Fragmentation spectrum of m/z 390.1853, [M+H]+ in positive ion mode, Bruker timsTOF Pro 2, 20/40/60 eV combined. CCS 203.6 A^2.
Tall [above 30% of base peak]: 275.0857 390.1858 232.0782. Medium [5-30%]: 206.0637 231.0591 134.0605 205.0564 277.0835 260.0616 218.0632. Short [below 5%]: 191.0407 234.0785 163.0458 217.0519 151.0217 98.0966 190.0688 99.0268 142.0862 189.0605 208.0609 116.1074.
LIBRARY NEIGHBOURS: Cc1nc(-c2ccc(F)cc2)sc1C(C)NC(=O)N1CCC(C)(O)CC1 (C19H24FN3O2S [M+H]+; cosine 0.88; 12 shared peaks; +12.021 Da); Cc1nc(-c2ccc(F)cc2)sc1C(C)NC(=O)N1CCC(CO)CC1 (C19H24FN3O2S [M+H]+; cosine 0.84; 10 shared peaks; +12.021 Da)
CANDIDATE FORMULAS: C20H27N3O3S (+1.8 ppm), C19H29ClFNO4 (+2.9 ppm), C12H32ClN7OS2 (-4.6 ppm); 88 CHNOPSFCl formulas within 10 ppm
FORMULA: C20H27N3O3S
GROUPS: alcohol, methoxy, urea, benzene ring, piperidine, thiazole
SMILES: COc1ccc(-c2nc(C)c(C(C)NC(=O)N3CCC(C)(O)CC3)s2)cc1
NAME: 4-hydroxy-N-{1-[2-(4-methoxyphenyl)-4-methyl-1,3-thiazol-5-yl]ethyl}-4-methylpiperidine-1-carboxamide
